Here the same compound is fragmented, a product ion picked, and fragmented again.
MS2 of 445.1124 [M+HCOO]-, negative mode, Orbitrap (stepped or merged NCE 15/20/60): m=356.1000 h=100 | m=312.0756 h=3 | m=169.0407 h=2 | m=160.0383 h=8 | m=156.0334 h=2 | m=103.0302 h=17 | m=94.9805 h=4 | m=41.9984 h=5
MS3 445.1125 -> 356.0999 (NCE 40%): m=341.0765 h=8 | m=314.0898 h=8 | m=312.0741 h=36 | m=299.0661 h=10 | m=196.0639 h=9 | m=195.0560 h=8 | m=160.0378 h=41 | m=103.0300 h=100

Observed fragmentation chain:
C21H16F3N4O4- -(C2H3NO3)-> C19H13F3N3O-
{"formula": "C20H15F3N4O2", "class": "Benzene and substituted derivatives / Trifluoromethylbenzenes", "smiles": "CC(=O)C1=C(C)N(c2cccc(C(F)(F)F)c2)C(=O)NC1c1ccc(C#N)nc1"}
